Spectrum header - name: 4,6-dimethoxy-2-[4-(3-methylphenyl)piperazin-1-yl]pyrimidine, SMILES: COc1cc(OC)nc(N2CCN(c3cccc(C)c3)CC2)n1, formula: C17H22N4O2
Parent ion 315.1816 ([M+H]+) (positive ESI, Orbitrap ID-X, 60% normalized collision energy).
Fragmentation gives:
big peaks (>30%): 182.0926 [C8H12N3O2+] / 167.0692 [C7H9N3O2+] / 139.0742 [C6H9N3O+] / 134.0965 [C9H12N+] / 119.0730 [C8H9N+] / 83.0603 [C4H7N2+]
mid-size peaks (5-30%): 166.0612 [C7H8N3O2+] / 118.0652 [C8H8N+]
